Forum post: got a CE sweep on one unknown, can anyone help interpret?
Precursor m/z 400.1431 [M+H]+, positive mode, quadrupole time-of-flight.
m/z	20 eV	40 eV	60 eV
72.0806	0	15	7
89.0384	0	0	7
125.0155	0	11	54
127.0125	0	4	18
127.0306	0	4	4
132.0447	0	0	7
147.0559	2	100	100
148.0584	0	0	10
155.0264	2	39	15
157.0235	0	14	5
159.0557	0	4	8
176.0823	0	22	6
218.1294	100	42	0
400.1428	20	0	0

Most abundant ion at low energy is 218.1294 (C12H16N3O+); at high energy it is 147.0559 (C8H7N2O+).
Peak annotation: 218.1294 C12H16N3O+; 176.0823 C9H10N3O+; 155.0264 C8H8ClO+; 147.0559 C8H7N2O+; 125.0155 C7H6Cl+; 72.0806 C4H10N+. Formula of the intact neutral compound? C21H22ClN3O3. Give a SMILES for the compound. COc1ccc(Cl)cc1CC(=O)N(Cc1nc2ccccc2c(=O)[nH]1)C(C)C.
